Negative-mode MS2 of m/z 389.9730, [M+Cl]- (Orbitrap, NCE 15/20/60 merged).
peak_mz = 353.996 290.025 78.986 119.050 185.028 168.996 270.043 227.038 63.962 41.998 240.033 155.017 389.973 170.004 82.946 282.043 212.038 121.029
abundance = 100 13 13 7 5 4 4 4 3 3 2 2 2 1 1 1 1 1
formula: C12H15Cl2NO5S
class: Benzenesulfonyl compounds
smiles: CS(=O)(=O)c1ccc(C(O)C(CO)NC(=O)C(Cl)Cl)cc1
name: thiamphenicol
